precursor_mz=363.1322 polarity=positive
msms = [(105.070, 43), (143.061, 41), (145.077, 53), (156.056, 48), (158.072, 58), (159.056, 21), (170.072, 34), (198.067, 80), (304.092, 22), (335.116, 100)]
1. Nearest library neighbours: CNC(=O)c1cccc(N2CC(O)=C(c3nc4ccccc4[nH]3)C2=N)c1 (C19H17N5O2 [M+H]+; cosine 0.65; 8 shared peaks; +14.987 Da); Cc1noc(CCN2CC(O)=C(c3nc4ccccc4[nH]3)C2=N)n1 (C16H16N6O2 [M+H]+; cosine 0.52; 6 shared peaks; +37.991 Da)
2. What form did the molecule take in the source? [M+Na]+
3. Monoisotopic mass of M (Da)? 340.1423
4. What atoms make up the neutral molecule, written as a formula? C19H20N2O4
5. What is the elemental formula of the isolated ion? C19H20N2NaO4+
6. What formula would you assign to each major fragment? 198.067 C13H10O2+; 170.072 C12H10O+; 159.056 C9H7N2O+; 105.070 C8H9+
7. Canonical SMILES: CCCc1ccc(OCc2ccc(C(=O)Nc3cc(C)on3)o2)cc1
8. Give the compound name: N-(5-methyl-3-isoxazolyl)-5-[(4-propylphenoxy)methyl]-2-furamide
9. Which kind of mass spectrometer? Orbitrap ID-X
10. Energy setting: NCE 60
